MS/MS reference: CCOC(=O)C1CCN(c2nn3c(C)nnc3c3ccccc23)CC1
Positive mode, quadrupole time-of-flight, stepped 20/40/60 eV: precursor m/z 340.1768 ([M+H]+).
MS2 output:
strong (>30%): 340.1779 [C18H22N5O2+]
medium (5-30%): 82.0654 [C5H8N+] 128.0715 [C6H10NO2+] 185.0822 [C10H9N4+] 212.0938 [C11H10N5+] 266.1407 [C15H16N5+] 294.1351 [C16H16N5O+] 312.1456 [C16H18N5O2+]
CCS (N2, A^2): 184.7
